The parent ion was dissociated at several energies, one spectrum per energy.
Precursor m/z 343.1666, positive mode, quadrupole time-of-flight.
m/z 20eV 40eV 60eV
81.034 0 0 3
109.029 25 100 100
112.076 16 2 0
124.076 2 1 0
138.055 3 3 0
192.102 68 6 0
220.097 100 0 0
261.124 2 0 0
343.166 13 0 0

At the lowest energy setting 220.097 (C12H14NO3+) is the base peak; at the highest, 109.029 (C6H5O2+) is.
{"adduct": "[M+H]+", "fragments": "220.097 C12H14NO3+, 192.102 C11H14NO2+, 112.076 C6H10NO+, 109.029 C6H5O2+", "formula": "C19H22N2O4", "smiles": "c1(C)ccoc1C(=O)N1CCC(C(=O)Nc2ccccc2OC)CC1"}
